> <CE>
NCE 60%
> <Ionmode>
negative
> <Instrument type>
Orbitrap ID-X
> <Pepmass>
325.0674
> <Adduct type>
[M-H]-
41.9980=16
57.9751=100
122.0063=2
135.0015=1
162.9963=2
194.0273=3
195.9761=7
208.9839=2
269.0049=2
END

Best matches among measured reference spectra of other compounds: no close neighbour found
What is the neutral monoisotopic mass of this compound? 326.0759
Which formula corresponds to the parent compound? C14H18N2O3S2
The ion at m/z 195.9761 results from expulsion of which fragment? C7H13O2
Diagnostic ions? 41.9980 = cyanate
Identify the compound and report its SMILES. C(CCC)Sc1nc2sc(C(=O)OCC)c(C)c2c(=O)[nH]1
